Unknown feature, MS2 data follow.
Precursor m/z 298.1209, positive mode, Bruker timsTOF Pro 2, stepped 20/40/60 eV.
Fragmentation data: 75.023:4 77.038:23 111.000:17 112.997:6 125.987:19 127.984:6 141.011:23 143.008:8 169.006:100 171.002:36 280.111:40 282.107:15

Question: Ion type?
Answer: [M+H]+
Question: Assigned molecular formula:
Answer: C15H20ClNO3
Question: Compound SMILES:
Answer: COc1cc(C(=O)N2CCCC2C(C)(C)O)ccc1Cl
